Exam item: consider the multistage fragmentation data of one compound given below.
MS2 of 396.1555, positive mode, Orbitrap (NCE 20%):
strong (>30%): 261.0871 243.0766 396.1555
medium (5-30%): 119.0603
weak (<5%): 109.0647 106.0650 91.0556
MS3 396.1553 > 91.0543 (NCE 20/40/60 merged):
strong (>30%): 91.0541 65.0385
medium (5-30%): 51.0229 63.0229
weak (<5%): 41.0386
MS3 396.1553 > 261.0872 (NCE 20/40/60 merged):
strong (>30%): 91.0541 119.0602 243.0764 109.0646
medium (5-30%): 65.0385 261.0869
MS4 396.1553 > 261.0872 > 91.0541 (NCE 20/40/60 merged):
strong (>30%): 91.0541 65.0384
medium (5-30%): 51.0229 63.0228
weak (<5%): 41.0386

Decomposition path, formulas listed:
C21H22N3O5+ -(C14H15N3O5)-> C7H7+
Which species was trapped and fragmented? [M+H]+
What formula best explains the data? C21H21N3O5
Resolved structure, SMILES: c1(OC)cc(NC(=O)c2nn(-c3ccc(C)cc3)c(=O)cc2OC)cc(OC)c1
